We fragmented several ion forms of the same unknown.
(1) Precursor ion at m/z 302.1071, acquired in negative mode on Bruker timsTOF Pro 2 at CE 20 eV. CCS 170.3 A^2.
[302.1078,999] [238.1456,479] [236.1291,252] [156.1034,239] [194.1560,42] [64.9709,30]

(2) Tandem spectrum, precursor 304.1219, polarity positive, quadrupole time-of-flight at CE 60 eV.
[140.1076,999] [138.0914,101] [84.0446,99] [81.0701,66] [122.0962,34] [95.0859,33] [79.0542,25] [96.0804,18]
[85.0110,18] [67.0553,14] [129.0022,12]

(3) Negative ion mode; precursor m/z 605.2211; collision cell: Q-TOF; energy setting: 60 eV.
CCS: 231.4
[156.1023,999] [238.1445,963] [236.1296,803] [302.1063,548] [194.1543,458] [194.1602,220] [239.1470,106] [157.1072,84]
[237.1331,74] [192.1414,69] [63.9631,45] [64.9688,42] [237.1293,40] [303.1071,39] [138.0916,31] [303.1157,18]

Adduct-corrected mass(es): 303.1144 from 302.1071 as [M-H]-; 303.1146 from 304.1219 as [M+H]+; 303.1142 from 605.2211 as [2M-H]-.
1. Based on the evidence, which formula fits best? C13H21NO5S
2. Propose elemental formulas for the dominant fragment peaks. from the [M+H]+ precursor, 140.1076 C8H14NO+, 138.0914 C8H12NO+, 122.0962 C8H12N+, 84.0446 C4H6NO+, 81.0701 C6H9+
3. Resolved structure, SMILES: O=C(O)CCC1CCCCN1C(=O)C1CCS(=O)(=O)C1
4. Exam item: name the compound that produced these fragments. 3-[1-(1,1-dioxo-1lambda6-thiolane-3-carbonyl)piperidin-2-yl]propanoic acid
